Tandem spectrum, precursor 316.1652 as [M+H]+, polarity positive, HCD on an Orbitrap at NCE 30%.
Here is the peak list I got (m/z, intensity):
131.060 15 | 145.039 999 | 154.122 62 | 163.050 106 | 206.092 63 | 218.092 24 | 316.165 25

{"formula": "C17H21N3O3", "smiles": "O=C(c1ccc2cccnn12)N1CCOC2(CCOCC2)CC1"}
